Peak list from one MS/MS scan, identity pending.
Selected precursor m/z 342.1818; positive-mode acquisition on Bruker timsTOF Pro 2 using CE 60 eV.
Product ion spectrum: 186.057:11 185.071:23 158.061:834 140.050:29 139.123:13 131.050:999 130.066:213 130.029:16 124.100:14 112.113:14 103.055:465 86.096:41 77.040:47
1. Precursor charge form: [M+H]+
2. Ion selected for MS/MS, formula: C19H24N3O3+
3. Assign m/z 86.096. C5H12N+
4. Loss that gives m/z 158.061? C9H16N2O2
5. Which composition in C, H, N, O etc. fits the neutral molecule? C19H23N3O3
6. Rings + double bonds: 10
7. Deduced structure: CC(C)CC1C(=O)NCCN1C(=O)Cc1cc2ccccc2c(=O)[nH]1
8. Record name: 3-{2-[2-(2-methylpropyl)-3-oxopiperazin-1-yl]-2-oxoethyl}-1,2-dihydroisoquinolin-1-one
